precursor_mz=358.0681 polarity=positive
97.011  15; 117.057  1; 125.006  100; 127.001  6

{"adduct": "[M+H]+", "candidate_formulas": "C17H15N3O2S2 (+0.7 ppm), C9H17ClN5O6P (+0.9 ppm), C7H13F5N5O4P (-4.8 ppm), C9H16FN5O5S2 (+8.8 ppm); 124 CHNOPSFCl formulas within 10 ppm", "formula": "C17H15N3O2S2", "fragments": "125.006 C6H5OS+; 97.011 C5H5S+", "smiles": "CC(=O)Nc1ccc(-c2csc(NC(=O)c3ccc(C)s3)n2)cc1", "name": "N-[4-(4-acetamidophenyl)-1,3-thiazol-2-yl]-5-methylthiophene-2-carboxamide", "instrument": "Bruker timsTOF Pro 2", "collision_energy": "60 eV", "ccs": "191.0"}
